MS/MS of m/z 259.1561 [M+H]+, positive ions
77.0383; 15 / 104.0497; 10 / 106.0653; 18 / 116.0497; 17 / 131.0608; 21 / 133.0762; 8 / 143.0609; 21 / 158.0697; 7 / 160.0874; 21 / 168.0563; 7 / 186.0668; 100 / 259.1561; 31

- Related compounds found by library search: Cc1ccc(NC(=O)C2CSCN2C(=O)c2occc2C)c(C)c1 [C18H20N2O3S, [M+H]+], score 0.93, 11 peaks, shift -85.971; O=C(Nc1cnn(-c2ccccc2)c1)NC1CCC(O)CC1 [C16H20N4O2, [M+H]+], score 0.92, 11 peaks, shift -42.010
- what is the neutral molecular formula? C14H18N4O
- Fragment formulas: 186.0668 C10H8N3O+, 160.0874 C9H10N3+, 143.0609 C9H7N2+
- Degrees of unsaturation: 8
- Translate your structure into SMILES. c1cccc(-n2cc(NC(=O)NC(C)CC)cn2)c1
- MS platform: Bruker timsTOF Pro 2
- Energy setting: 20/40/60 eV combined
- CCS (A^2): 168.4
